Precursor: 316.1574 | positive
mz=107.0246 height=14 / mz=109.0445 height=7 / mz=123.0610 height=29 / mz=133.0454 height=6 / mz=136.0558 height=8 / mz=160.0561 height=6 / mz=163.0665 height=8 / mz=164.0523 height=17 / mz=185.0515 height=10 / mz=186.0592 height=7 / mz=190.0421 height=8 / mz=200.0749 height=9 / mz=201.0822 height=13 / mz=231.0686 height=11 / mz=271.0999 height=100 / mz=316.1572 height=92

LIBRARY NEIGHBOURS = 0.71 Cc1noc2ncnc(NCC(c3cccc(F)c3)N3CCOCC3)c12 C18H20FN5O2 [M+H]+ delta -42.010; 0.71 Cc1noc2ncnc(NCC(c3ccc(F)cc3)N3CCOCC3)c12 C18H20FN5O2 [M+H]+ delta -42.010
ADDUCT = [M+H]+
FORMULA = C16H18FN5O
PRECURSOR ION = C16H19FN5O+
NEUTRAL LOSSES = C2H7N (dimethylamine or ethylamine) to 271.0999
DIAGNOSTIC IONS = 109.0445 = fluorobenzyl
SMILES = Cc1noc2ncnc(NCc3ccc(F)c(CN(C)C)c3)c12
INSTRUMENT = Bruker timsTOF Pro 2
COLLISION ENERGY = stepped 20/40/60 eV
CCS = 172.5
